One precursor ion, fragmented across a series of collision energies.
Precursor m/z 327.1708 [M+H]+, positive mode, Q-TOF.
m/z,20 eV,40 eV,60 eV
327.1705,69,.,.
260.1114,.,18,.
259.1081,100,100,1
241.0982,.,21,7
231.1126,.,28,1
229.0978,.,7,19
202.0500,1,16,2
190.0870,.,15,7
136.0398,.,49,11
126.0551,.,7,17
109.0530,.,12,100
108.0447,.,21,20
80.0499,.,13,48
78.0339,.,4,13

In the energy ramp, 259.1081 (C14H15N2O3+) starts as the base peak and 109.0530 (C6H7NO+) ends as it.
{"fragments": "259.1081 C14H15N2O3+; 241.0982 C14H13N2O2+; 231.1126 C13H15N2O2+; 229.0978 C13H13N2O2+; 190.0870 C11H12NO2+; 136.0398 C7H6NO2+; 109.0530 C6H7NO+; 108.0447 C6H6NO+", "formula": "C19H22N2O3", "name": "N-[3-(cyclopentyloxy)-2-methylphenyl]-1-methyl-2-oxo-1,2-dihydropyridine-4-carboxamide", "smiles": "Cc1c(NC(=O)c2ccn(C)c(=O)c2)cccc1OC1CCCC1"}
